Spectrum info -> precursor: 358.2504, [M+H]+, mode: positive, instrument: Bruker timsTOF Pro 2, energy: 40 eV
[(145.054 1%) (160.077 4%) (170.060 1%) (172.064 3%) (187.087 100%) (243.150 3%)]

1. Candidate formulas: C21H31N3O2 (+4.2 ppm), C10H31N9O5 (-4.7 ppm), C18H32F5N (-6.6 ppm), C13H30F3N7O (-9.2 ppm); 21 CHNOPSFCl formulas within 10 ppm
2. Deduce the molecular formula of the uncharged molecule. C21H31N3O2
3. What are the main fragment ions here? 187.087 C11H11N2O+, 172.064 C10H8N2O+
4. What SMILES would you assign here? CC(C)(C)n1cc(CN2CC(C)C(CO)C2)c(-c2cccc(OC)c2)n1
